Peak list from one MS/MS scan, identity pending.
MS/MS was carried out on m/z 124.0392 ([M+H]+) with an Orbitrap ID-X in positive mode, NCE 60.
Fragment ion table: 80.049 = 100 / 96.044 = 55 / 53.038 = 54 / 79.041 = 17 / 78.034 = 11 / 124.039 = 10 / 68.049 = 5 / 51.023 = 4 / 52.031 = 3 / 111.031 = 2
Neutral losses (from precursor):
CO (carbon monoxide) to 96.044; CO2 (carbon dioxide) to 80.049; CH2O2 (formic acid (or H2O + CO)) to 78.034
State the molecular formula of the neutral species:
C6H5NO2
Which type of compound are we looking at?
Pyridines and derivatives / Pyridinecarboxylic acids and derivatives
Identify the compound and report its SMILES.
c1(C(=O)O)ccncc1
Chemical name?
Isonicotinic acid
Most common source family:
Brassicaceae
